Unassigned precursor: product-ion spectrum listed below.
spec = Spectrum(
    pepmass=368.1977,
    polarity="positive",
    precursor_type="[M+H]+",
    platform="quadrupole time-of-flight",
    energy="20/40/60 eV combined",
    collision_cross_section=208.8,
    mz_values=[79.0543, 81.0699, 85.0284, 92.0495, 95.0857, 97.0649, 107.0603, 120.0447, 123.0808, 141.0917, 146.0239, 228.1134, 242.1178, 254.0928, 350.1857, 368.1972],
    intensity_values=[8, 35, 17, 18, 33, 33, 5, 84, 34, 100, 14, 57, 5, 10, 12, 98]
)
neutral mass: 367.1896
precursor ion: C21H26N3O3+
fragments: 228.1134 C13H14N3O+; 141.0917 C8H13O2+; 123.0808 C8H11O+; 120.0447 C7H6NO+; 97.0649 C6H9O+; 95.0857 C7H11+; 92.0495 C6H6N+; 81.0699 C6H9+
formula: C21H25N3O3
rdbe: 11
groups: amide, benzene ring, pyridine
smiles: O=C(CCC1CCCCO1)Nc1ccc(C(=O)NCc2ccncc2)cc1
